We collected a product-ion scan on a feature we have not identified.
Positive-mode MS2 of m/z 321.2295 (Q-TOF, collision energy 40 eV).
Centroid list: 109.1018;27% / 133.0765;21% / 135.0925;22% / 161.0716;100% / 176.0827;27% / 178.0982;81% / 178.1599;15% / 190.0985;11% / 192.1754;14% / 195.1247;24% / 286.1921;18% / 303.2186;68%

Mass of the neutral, [M+H]+ basis: 321.2295 - 1.0073 = 320.2222 Da
Within 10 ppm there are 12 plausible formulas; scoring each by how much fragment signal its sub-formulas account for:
C17H28N4O2 +3.1 ppm, 96%
C17H36OS2 +4.6 ppm, 21%
C12H29ClN8 +5.8 ppm, 34%
C10H25FN10O +7.9 ppm, 29%
C22H28N2 -9.4 ppm, 23%
m/z 303.2186 is explained by C17H28N4O2 as C17H27N4O+; no subformula of C12H29ClN8 matches it.
Assigned: C17H28N4O2; ppm error +3.1; rings + double bonds 6.
Candidate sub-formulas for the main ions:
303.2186 C17H27N4O+, loss of water (H2O)
286.1921 C17H24N3O+, loss of H5NO
195.1247 C9H15N4O+, loss of C8H14O
178.0982 C9H12N3O+, loss of C8H17NO
176.0827 C9H10N3O+, loss of C8H19NO
161.0716 C9H9N2O+, loss of C8H20N2O
135.0925 C8H11N2+, loss of C9H18N2O2
133.0765 C8H9N2+, loss of C9H20N2O2
109.1018 C8H13+, loss of C9H16N4O2
Substructures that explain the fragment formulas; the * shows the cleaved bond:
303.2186 *C1(CN2CCCCC2c2[nH]ncc2C(N)=O)CCC(C)CC1
286.1921 *C(=O)c1cn[nH]c1C1CCCCN1CC1(*)CCC(C)CC1
195.1247 *N1CCCCC1c1[nH]ncc1C(N)=O
176.0827 *C(=O)c1cn[nH]c1C1CCCCN1*
Our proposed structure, CC1CCC(O)(CN2CCCCC2c2[nH]ncc2C(N)=O)CC1, matches the formula C17H28N4O2.
